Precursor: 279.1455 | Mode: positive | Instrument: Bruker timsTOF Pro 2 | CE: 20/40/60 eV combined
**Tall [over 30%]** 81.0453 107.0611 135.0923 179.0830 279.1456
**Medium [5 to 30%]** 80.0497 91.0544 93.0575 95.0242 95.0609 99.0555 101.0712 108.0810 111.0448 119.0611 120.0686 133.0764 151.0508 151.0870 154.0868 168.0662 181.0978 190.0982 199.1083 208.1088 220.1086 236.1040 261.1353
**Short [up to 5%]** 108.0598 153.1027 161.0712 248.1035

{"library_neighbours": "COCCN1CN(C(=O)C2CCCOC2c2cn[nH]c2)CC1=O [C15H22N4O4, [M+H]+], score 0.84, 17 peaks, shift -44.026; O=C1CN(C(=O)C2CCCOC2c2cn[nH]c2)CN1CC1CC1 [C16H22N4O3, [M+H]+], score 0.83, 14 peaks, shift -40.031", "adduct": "[M+H]+", "formula": "C13H18N4O3", "fragments": "179.0830 C9H11N2O2+, 135.0923 C8H11N2+, 107.0611 C6H7N2+, 81.0453 C4H5N2+, 80.0497 C5H6N+", "smiles": "CN1CN(C(=O)C2CCCOC2c2cn[nH]c2)CC1=O"}
